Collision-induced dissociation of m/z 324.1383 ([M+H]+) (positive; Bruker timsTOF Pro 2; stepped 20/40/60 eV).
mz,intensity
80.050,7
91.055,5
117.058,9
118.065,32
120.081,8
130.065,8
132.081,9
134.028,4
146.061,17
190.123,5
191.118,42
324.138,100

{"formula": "C15H21N3O3S", "name": "N-{[(2R,3S)-1-ethyl-5-oxo-2-(pyridin-3-yl)pyrrolidin-3-yl]methyl}cyclopropanesulfonamide", "smiles": "CCN1C(=O)CC(CNS(=O)(=O)C2CC2)C1c1cccnc1"}
